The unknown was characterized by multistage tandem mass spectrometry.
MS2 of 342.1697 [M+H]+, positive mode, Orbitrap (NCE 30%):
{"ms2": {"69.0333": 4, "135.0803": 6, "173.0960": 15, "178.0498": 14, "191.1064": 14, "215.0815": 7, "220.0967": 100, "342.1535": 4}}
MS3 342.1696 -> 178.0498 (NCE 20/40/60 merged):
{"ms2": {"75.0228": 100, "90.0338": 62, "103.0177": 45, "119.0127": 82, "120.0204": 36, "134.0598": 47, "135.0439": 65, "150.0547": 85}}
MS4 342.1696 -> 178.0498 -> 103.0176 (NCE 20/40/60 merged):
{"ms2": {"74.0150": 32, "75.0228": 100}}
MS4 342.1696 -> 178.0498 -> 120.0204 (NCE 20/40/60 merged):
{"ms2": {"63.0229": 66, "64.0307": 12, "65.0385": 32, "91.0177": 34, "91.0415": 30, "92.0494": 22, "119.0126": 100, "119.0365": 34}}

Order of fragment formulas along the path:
C20H24NO4+ -(C11H16O)-> C9H8NO3+ -(C2H5NO2)-> C7H3O+
C20H24NO4+ -(C11H16O)-> C9H8NO3+ -(C2H4NO)-> C7H4O2+
FORMULA	C20H23NO4
SMILES	COC(=O)c1cccc(NC(=O)CCCOc2ccc(C)cc2C)c1
NAME	methyl 3-{[4-(2,4-dimethylphenoxy)butanoyl]amino}benzoate
